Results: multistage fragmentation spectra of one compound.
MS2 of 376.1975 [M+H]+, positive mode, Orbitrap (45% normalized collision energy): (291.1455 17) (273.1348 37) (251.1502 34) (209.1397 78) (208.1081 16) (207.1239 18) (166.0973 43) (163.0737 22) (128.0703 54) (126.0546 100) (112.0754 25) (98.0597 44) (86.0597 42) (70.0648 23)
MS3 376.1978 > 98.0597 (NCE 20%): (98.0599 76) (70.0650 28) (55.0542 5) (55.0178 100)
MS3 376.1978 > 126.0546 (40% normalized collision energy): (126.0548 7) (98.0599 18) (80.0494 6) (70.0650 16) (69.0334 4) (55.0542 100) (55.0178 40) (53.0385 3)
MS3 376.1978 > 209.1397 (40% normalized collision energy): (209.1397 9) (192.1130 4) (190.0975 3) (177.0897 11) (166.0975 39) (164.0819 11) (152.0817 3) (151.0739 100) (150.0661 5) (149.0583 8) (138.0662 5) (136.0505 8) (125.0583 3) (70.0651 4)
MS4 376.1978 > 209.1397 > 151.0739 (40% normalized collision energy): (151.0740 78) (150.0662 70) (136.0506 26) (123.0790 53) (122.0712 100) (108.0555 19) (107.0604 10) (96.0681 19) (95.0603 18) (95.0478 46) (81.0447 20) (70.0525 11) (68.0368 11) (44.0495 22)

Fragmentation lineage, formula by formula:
C18H26N5O4+ -(C13H18N4O3)-> C5H8NO+
C18H26N5O4+ -(C12H18N4O2)-> C6H8NO2+
C18H26N5O4+ -(C8H9NO3)-> C10H17N4O+ -(C3H8N)-> C7H9N3O+
Question: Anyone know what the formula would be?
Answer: C18H25N5O4
Question: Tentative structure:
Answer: COc1ccc(NC(=O)C2CCNC(=O)C2)c(N2CCN(C(C)=O)CC2)n1
